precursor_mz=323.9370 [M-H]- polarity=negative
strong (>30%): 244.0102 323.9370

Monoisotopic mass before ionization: 324.9442. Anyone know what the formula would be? C9H12BrNO3S2. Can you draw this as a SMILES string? c1(S(=O)(=O)NCC2CCCO2)ccc(Br)s1. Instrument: Orbitrap ID-X. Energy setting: NCE 20%.
